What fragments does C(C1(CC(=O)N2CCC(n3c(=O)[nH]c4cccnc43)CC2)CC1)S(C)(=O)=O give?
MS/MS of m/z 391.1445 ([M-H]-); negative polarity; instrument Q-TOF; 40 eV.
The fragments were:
over 30%: [217.110 134.036 391.145]
5 to 30%: [215.095 311.153 283.121 297.137 133.029]
up to 5%: [160.052 188.084]
Collision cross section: 190.5
